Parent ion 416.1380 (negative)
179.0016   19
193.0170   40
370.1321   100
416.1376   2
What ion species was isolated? [M+HCOO]-
Formula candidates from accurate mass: C20H22ClN3O2 (-0.7 ppm), C12H20F3N5O5 (-5.0 ppm), C11H23F2N7OS2 (+6.6 ppm); 78 CHNOPSFCl formulas within 10 ppm
Which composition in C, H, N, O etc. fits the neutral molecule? C20H22ClN3O2
List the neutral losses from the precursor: CH2O2 (formic acid from the adduct) to 370.1321
functional_groups: amide; benzene ring; pyrimidine; aryl chloride
Resolved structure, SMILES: O=C(Cn1cnc2ccc(Cl)cc2c1=O)NC12CC3CC(CC(C3)C1)C2
MS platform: Bruker timsTOF Pro 2
CE: 20/40/60 eV combined
Collision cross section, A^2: 204.6
